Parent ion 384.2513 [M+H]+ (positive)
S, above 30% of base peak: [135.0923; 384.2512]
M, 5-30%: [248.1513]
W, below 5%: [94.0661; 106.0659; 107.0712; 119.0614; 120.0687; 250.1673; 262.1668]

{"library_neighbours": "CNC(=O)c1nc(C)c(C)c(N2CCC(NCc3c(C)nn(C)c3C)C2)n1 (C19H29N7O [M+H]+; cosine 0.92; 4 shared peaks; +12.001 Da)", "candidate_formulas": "C17H38NO6P (+0.9 ppm), C17H30FN7O2 (-1.2 ppm), C20H29N7O (+1.7 ppm), C18H34N5O2P (-2.6 ppm), C25H31F2N (+4.1 ppm); 35 CHNOPSFCl formulas within 10 ppm", "formula": "C20H29N7O", "fragments": "250.1673 C12H20N5O+; 248.1513 C12H18N5O+; 135.0923 C8H11N2+", "smiles": "CNC(=O)c1nc(C)c(C)c(N2CCC(NCc3c4c(nn3C)CCC4)C2)n1", "instrument": "Bruker timsTOF Pro 2", "collision_energy": "20/40/60 eV combined", "ccs": "189.9"}
